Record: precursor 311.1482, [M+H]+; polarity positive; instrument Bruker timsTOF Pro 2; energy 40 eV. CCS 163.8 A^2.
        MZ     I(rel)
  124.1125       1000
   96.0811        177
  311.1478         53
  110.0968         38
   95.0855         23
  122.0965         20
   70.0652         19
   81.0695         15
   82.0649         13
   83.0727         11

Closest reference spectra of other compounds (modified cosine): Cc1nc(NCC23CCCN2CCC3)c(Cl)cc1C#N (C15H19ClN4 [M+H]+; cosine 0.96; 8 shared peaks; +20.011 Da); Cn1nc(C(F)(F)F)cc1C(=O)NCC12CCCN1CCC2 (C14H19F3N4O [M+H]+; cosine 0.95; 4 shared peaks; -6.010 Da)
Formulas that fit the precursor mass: C15H17F3N4 (+1.3 ppm), C12H18N6O4 (+6.4 ppm), C14H27FO2S2 (-8.8 ppm); 33 CHNOPSFCl formulas within 10 ppm
Give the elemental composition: C15H17F3N4
Structure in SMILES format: N#Cc1ccc(C(F)(F)F)nc1NCC12CCCN1CCC2
